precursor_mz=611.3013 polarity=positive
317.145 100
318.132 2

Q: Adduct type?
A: [2M+Na]+
Q: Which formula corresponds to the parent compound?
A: C13H21F3N2O2
Q: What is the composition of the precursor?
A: C26H42F6N4NaO4+
Q: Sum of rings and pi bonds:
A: 3
Q: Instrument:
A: Bruker timsTOF Pro 2
Q: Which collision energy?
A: 60 eV
Q: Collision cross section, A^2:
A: 242.6
